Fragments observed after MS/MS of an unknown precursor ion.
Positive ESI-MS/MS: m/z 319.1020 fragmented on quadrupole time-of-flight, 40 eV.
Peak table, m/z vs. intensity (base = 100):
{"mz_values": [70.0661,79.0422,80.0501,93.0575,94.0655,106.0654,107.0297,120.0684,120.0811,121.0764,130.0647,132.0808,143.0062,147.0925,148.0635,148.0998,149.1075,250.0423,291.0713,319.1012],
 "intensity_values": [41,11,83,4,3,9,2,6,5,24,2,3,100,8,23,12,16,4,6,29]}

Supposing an [M+H]+ ion, M works out to 319.1020 - 1.0073 = 318.0947 Da.
64 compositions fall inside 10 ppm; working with C17H16ClFN2O (+3.8 ppm; RDBE 10).
Fragment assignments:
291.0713 C15H13ClFN2O+, loss of ethylene (C2H4)
149.1075 C9H13N2+, loss of C8H4ClFO
148.0998 C9H12N2+, loss of C8H5ClFO
148.0635 C8H8N2O+, loss of C9H9ClF
143.0062 C7H5ClF+, loss of C10H12N2O
121.0764 C7H9N2+, loss of C10H8ClFO
106.0654 C7H8N+, loss of C10H9ClFNO
79.0422 C5H5N+, loss of C12H12ClFNO
70.0661 C4H8N+, loss of C13H9ClFNO; pyrrolinium (proline/pyrrolidine immonium)
Give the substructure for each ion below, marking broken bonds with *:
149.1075 *N1CCCC1c1ccncc1
148.0998 *N1CCCC1c1ccncc1
143.0062 *Cc1c(F)cccc1Cl
106.0654 *CC(*)c1ccncc1
In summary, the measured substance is O=C(Cc1c(F)cccc1Cl)N1CCCC1c1ccncc1, of composition C17H16ClFN2O.
